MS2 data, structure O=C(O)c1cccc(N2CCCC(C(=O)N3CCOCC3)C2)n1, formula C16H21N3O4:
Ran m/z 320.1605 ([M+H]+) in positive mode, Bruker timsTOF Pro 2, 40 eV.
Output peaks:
159.0924 (100, C10H11N2+), 205.0979 (81, C11H13N2O2+), 187.0874 (56, C11H11N2O+), 161.1080 (35, C10H13N2+), 189.1032 (30, C11H13N2O+), 274.1558 (25, C15H20N3O2+), 142.0657 (16, C10H8N+), 100.0762 (15, C5H10NO+)
CCS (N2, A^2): 172.5
